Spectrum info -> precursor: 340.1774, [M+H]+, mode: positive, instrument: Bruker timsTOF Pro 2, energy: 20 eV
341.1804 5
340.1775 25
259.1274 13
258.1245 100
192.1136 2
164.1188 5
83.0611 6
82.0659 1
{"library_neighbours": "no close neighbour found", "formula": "C18H21N5O2", "smiles": "Cn1ccnc1C1CCCN1CC(=O)N1CC(=O)Nc2ccccc21"}
